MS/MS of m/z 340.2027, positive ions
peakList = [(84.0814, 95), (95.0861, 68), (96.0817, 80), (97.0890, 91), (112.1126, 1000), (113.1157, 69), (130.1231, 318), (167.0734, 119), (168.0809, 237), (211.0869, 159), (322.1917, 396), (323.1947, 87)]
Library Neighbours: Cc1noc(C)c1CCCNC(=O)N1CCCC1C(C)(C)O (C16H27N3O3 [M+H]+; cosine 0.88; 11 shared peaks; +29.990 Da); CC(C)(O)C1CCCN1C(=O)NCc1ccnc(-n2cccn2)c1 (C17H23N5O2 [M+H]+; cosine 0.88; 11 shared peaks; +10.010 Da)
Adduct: [M+H]+
Formula: C20H25N3O2
Fragments: 322.1917 C20H24N3O+; 130.1231 C7H16NO+; 112.1126 C7H14N+
Smiles: CC(C)(O)C1CCCN1C(=O)NCc1cccc(-c2ccccn2)c1
Instrument: Bruker timsTOF Pro 2
Collision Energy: 20/40/60 eV combined
Ccs: 175.3
